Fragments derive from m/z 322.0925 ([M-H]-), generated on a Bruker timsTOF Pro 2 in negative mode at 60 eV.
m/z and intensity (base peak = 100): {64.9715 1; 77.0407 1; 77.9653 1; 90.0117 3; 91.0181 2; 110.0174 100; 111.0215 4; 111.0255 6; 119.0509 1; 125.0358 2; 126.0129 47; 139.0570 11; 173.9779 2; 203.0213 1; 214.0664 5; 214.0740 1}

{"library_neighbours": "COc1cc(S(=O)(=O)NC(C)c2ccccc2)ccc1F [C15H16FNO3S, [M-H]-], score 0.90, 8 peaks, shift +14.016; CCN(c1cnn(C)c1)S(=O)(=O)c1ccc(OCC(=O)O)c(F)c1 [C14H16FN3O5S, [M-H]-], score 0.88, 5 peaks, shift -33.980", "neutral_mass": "323.0991", "candidate_formulas": "C16H18FNO3S (+2.0 ppm), C13H17ClF3N3O (-4.5 ppm), C13H22FNO3S2 (-8.5 ppm); 56 CHNOPSFCl formulas within 10 ppm", "formula": "C16H18FNO3S", "smiles": "CCOc1cc(S(=O)(=O)NC(C)c2ccccc2)ccc1F", "name": "3-ethoxy-4-fluoro-N-(1-phenylethyl)benzene-1-sulfonamide"}
